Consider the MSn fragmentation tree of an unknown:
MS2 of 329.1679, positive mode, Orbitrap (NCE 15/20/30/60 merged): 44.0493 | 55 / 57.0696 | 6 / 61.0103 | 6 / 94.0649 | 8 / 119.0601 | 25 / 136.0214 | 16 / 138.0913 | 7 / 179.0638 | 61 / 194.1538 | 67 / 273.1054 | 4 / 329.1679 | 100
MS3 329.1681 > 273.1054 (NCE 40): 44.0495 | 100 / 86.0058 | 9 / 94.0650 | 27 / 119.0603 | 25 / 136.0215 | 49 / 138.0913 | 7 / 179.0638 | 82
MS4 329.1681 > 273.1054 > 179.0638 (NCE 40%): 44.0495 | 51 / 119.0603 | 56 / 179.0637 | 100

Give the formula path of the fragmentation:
C19H25N2OS+ -(C4H8)-> C15H17N2OS+ -(C6H6O)-> C9H11N2S+
1. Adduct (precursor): [M+H]+
2. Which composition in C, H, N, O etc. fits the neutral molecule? C19H24N2OS
3. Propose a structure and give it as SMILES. CC(C)(C)c1ccc(OCCNC(=S)Nc2ccccc2)cc1
